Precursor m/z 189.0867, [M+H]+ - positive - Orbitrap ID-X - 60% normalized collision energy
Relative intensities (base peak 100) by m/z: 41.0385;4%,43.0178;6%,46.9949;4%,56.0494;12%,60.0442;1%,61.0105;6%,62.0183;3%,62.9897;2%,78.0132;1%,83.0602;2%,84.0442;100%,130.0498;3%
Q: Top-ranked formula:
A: C7H12N2O4
Q: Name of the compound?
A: N-Acetyl-L-glutamine
Q: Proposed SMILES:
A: CC(=O)NC(CCC(N)=O)C(=O)O
Q: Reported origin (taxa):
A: Caenorhabditis elegans
